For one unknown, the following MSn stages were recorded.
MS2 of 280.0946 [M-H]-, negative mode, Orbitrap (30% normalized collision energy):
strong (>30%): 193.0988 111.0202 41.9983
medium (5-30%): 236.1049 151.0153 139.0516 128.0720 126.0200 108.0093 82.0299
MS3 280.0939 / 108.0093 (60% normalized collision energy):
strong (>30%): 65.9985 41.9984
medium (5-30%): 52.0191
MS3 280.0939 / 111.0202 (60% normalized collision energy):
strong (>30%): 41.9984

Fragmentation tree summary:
C12H14N3O5-, minus C7H12N2O3 gives C5H2NO2-
C12H14N3O5-, minus C8H11NO3 gives C4H3N2O2-
Formula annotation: C12H15N3O5. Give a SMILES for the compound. O=C(O)CN(CC1CC1)C(=O)Cn1ccc(=O)[nH]c1=O.
